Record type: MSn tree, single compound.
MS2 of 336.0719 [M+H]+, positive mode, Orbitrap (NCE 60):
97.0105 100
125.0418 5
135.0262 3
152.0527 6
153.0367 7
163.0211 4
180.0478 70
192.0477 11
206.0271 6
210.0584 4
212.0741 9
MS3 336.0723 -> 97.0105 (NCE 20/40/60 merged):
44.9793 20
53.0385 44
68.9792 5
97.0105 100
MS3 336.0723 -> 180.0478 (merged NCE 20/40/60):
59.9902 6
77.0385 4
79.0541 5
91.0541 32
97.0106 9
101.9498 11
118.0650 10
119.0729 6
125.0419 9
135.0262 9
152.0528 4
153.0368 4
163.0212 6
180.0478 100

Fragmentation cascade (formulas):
C16H18NO3S2+ -(C11H13NO3S)-> C5H5S+
C16H18NO3S2+ -(C7H8O2S)-> C9H10NOS+
{"formula": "C16H17NO3S2", "smiles": "COC(=O)c1c(NC(=O)Cc2cccs2)sc2c1CCCC2"}
